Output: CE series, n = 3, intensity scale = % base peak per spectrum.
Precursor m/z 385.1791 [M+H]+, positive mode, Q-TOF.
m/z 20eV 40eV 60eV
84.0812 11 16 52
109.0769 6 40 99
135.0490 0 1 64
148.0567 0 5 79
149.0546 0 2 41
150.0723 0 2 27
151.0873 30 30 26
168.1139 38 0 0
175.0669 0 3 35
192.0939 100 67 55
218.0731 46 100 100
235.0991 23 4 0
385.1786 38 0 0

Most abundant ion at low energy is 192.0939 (C10H11FN3+); at high energy it is 218.0731 (C11H9FN3O+).
Q: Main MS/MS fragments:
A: 235.0991 C11H12FN4O+, 218.0731 C11H9FN3O+, 192.0939 C10H11FN3+, 175.0669 C10H8FN2+, 84.0812 C5H10N+
Q: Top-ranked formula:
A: C19H21FN6O2
Q: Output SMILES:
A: Cc1nc(C2(NC(=O)Nc3cc(C)n(-c4cccc(F)c4)n3)CCCC2)no1
